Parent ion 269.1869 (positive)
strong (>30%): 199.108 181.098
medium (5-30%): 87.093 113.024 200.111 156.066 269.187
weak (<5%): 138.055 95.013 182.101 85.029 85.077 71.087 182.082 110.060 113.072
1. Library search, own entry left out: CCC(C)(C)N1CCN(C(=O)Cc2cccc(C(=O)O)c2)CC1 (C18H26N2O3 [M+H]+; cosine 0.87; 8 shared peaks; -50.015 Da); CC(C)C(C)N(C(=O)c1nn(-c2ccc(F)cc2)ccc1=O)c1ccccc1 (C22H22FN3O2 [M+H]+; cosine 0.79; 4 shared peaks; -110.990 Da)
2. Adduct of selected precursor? [M+H]+
3. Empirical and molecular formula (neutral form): C14H24N2O3
4. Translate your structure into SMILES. OC(=O)C1CC1C(=O)N1CCN(C(C)(C)CC)CC1
5. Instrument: Bruker timsTOF Pro 2
6. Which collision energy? stepped 20/40/60 eV
